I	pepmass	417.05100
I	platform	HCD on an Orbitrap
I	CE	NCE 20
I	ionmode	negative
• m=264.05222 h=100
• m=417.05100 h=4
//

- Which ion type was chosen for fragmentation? [M-H]-
- From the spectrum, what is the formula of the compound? C17H15Cl2F3N4O
- Structure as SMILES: O=C(Nc1cccc(Cl)c1)N1CCN(c2ncc(C(F)(F)F)cc2Cl)CC1
- Annotated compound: 4-[3-CHLORO-5-(TRIFLUOROMETHYL)PYRIDIN-2-YL]-N-(3-CHLOROPHENYL)PIPERAZINE-1-CARBOXAMIDE
